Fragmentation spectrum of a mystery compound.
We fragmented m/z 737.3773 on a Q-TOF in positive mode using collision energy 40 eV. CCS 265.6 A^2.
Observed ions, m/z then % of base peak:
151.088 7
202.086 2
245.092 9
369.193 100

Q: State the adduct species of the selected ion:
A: [2M+H]+
Q: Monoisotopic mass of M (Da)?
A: 368.1848
Q: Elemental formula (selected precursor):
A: C40H49N8O6+
Q: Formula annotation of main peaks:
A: 369.193 C20H25N4O3+; 245.092 C13H13N2O3+; 151.088 C8H11N2O+
Q: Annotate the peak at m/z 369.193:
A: C20H25N4O3+
Q: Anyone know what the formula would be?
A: C20H24N4O3
Q: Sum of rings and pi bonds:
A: 11
Q: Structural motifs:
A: amide; carbamate; benzene ring; pyrazole
Q: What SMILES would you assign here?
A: N1(c2cccc3c2CCN(C(=O)c2cnn(C(C)C)c2C)C3)CCOC1=O
